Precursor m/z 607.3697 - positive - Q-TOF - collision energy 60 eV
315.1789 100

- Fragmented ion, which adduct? [2M+Na]+
- Elemental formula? C15H24N4O2
- Formula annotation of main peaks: 315.1789 C15H24N4NaO2+
